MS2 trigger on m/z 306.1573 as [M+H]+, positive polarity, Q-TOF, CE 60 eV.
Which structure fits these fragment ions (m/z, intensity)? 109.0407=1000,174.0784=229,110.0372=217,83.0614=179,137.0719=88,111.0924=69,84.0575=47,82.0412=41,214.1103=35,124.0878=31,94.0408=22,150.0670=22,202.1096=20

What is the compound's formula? C14H19N5O3. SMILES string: OC(=O)C(C)(C)n1ccc(NC(=O)c2cc(C)nn2CC)n1.
